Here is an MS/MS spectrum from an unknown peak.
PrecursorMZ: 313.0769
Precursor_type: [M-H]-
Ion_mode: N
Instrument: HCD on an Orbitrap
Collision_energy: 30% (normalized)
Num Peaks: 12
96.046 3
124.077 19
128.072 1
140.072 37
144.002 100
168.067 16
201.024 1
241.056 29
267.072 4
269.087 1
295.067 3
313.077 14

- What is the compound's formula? C14H16ClFN2O3
- Deduced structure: C(=O)(O)C1(C)CCCN1CC(=O)Nc1ccc(F)cc1Cl
